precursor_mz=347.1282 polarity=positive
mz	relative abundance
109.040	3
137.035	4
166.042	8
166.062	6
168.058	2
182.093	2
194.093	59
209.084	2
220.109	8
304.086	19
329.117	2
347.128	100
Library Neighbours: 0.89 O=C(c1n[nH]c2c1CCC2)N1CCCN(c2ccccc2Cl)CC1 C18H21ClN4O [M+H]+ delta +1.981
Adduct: [M+H]+
Candidate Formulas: C16H24Cl2N2O2 (-1.6 ppm), C17H19ClN4O2 (+3.7 ppm), C11H19F4N4O2P (+7.9 ppm), C10H16ClFN10O (+8.1 ppm), C10H24ClFN6S2 (+9.5 ppm); 85 CHNOPSFCl formulas within 10 ppm
Formula: C17H19ClN4O2
Fragments: 304.086 C15H15ClN3O2+; 220.109 C11H14N3O2+; 194.093 C9H12N3O2+; 166.062 C7H8N3O2+; 166.042 C9H9ClN+; 137.035 C6H5N2O2+
Smiles: COc1cncc(C(=O)N2CCCN(c3ccccc3Cl)CC2)n1
Instrument: Bruker timsTOF Pro 2
Collision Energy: 20 eV
